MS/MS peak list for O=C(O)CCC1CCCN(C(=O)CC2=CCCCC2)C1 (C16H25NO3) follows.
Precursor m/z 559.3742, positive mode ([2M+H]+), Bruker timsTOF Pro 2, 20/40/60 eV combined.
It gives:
peak 119.0512 I=2 (C8H7O+)
peak 123.0811 I=7 (C8H11O+)
peak 140.0711 I=3 (C7H10NO2+)
peak 140.1062 I=5 (C8H14NO+)
peak 158.1178 I=9 (C8H16NO2+)
peak 280.1912 I=100 (C16H26NO3+)
CCS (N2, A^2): 227.5
